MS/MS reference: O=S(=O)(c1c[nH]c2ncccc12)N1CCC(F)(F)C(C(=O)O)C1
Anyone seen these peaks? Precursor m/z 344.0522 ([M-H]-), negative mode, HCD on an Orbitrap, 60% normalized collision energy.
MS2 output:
63.9619 4 O2S-
64.9697 8 HO2S-
77.9650 34 NO2S-
79.9568 8 O3S-
116.0375 22 C7H4N2-
117.0453 94 C7H5N2-
132.0324 100
144.0561 7
169.0765 3
179.9992 70
181.0070 11
181.0638 26
196.0179 9
196.0872 5
208.0178 8
280.0555 6 C12H11FN3O2S-
